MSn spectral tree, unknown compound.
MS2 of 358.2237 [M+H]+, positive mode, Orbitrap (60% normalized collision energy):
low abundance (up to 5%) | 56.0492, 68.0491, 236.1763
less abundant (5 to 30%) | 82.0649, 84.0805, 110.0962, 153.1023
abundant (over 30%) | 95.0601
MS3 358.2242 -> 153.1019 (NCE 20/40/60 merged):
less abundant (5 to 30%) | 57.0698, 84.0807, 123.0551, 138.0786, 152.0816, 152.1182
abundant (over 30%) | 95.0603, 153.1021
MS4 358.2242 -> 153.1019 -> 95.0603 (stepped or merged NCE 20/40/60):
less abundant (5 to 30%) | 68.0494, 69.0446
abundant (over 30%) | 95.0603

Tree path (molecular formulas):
C19H28N5O2+ -(C11H15N3O)-> C8H13N2O+ -(C3H6O)-> C5H7N2+
Q: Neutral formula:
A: C19H27N5O2
Q: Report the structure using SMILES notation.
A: C1CC(COc2ccc(C(C)(C)C)nn2)CN1C(=O)C(C)n1cccn1
